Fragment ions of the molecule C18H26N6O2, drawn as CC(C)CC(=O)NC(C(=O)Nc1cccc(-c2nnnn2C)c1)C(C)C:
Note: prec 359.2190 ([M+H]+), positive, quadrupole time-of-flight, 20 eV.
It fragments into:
m/z 156.1387 | 100; 176.0932 | 74; 184.1335 | 68; 72.0813 | 49; 275.1620 | 34; 133.0771 | 5; 359.2219 | 5; 276.1596 | 2
